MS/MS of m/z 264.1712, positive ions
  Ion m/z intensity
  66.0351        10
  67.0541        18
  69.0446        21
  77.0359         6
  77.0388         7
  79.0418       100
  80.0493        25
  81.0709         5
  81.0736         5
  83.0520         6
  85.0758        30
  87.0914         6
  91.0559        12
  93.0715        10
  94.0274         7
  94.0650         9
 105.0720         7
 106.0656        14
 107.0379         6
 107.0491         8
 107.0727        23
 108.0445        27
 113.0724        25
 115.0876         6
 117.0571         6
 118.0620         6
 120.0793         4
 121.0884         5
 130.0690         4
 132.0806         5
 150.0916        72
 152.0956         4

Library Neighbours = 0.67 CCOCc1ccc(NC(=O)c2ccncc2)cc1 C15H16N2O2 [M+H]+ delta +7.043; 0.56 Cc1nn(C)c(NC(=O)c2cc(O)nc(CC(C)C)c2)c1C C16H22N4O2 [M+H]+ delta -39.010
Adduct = [M+H]+
Formula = C14H21N3O2
Fragments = 150.0916 C9H12NO+, 113.0724 C5H9N2O+, 108.0445 C6H6NO+, 107.0727 C7H9N+, 85.0758 C4H9N2+, 80.0493 C5H6N+, 79.0418 C5H5N+, 69.0446 C3H5N2+
Smiles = CC(C)Cc1c[nH]c(C(=O)N2CCN(C)C(=O)C2)c1
Instrument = Bruker timsTOF Pro 2
Collision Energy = 60 eV
Ccs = 165.8
